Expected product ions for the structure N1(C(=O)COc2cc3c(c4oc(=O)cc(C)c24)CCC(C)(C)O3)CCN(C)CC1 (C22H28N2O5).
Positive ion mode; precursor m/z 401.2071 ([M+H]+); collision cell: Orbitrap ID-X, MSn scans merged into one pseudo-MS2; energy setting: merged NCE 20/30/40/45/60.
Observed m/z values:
(56.0494 43)
(58.0651 42)
(70.0650 46)
(97.0760 75)
(98.0838 100)
(99.0916 72)
(101.1072 82)
(140.0944 42)
